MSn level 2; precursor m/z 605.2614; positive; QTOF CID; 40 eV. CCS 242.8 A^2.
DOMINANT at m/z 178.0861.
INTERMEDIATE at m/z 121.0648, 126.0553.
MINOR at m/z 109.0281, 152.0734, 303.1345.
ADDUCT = [2M+H]+
FORMULA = C16H18N2O4
SMILES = Cc1ccc(C(=O)NC(C)c2ccc(OCC(N)=O)cc2)o1
